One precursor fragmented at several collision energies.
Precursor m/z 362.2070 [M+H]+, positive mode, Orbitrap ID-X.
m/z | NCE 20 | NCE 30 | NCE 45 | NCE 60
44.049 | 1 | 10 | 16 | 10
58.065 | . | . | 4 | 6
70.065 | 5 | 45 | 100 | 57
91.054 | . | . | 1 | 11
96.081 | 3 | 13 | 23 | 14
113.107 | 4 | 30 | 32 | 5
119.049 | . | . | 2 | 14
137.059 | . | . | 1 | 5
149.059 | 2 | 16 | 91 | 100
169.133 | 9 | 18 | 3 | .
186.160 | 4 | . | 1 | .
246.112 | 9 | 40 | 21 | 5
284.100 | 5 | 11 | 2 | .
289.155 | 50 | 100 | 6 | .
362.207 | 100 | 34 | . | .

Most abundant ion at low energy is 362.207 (C19H28N3O4+); at high energy it is 149.059 (C9H9O2+).
Which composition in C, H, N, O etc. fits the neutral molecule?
C19H27N3O4
Structure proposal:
CC(C(=O)NC1CCN(CC(=O)N(C)C)CC1)c1ccc2c(c1)OCO2
